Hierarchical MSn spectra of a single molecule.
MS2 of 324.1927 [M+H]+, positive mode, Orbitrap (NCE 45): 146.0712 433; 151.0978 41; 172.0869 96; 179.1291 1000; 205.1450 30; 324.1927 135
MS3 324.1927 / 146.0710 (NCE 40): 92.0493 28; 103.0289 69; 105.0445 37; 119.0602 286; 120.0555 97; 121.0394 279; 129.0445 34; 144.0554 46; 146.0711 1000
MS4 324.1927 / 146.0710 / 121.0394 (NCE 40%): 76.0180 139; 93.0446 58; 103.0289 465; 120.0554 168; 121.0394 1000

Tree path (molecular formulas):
C17H22N7+, minus C9H14N4 gives C8H8N3+
{"formula": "C17H21N7", "smiles": "CCNc1cc(C)nc(N2CCN(c3cc(C#N)ccn3)CC2)n1"}
